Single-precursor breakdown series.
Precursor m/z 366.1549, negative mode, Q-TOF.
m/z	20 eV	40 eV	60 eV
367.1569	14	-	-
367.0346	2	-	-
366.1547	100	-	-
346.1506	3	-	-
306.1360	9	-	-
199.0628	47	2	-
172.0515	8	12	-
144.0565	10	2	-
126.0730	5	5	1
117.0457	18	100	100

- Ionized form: [M-H]-
- Major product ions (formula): 199.0628 C10H7N4O-
- Which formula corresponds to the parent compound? C17H20F3N5O
- Resolved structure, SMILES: CC1(C)C(C(F)(F)F)CCN1C(=O)NCc1ncnn1-c1ccccc1
